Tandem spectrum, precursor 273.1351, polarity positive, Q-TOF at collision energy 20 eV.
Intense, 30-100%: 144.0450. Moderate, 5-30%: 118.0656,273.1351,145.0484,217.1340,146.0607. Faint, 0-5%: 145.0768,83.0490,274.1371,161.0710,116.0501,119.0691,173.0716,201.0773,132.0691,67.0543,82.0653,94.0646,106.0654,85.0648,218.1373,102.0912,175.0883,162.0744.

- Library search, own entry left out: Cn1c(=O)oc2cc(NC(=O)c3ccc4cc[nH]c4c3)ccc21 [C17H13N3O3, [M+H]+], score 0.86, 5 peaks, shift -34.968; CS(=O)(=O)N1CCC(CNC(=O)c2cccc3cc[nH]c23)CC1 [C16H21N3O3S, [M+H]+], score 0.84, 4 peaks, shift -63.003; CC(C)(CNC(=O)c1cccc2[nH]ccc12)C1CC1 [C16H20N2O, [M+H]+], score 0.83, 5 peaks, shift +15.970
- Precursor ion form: [M+H]+
- Which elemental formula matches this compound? C14H16N4O2
- Fragment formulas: 83.0490 C5H7O+
- What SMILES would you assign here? O=C(NCC1CCOC1)c1cn(-c2ccccc2)nn1
